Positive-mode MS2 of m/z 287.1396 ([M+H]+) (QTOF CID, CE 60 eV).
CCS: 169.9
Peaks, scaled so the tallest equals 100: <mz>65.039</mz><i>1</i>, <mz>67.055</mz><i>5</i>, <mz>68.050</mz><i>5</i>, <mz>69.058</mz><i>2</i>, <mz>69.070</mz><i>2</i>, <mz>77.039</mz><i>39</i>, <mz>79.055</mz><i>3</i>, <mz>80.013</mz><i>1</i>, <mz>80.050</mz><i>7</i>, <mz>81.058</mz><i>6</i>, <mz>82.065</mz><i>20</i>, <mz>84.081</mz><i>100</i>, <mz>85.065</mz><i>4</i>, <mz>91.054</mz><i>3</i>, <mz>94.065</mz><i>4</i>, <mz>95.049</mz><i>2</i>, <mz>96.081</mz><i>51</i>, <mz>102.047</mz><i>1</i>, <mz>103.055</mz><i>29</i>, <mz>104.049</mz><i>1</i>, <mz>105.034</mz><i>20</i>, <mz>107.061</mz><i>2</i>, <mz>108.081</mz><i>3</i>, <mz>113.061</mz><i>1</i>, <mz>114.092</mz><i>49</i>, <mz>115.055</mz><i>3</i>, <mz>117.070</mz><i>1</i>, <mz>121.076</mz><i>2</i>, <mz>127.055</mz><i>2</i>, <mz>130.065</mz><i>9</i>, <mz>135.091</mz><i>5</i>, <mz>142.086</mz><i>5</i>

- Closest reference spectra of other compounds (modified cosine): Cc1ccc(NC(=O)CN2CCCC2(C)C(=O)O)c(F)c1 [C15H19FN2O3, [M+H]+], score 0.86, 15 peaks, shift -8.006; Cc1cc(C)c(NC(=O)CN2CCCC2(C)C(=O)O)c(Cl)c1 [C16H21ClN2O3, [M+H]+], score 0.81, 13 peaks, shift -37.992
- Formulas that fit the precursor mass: C16H18N2O3 (+2.0 ppm), C8H23ClN6OS (-6.8 ppm), C16H21ClF2 (+8.2 ppm); 31 CHNOPSFCl formulas within 10 ppm
- Formula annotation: C16H18N2O3
- Write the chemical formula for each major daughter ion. 114.092 C6H12NO+, 105.034 C7H5O+, 96.081 C6H10N+, 84.081 C5H10N+, 77.039 C6H5+
- Proposed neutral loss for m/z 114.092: C10H7NO2
- Translate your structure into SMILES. CC1(C(=O)O)CCCN1Cc1cc(-c2ccccc2)on1
